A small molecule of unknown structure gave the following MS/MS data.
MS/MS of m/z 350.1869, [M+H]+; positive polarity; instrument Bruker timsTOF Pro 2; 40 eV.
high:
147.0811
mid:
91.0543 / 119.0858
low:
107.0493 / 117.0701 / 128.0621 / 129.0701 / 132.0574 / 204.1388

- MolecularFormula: C21H23N3O2
- Predicted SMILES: CCN(CCc1ccc2c(c1)CCO2)Cc1nc2ccccc2c(=O)[nH]1
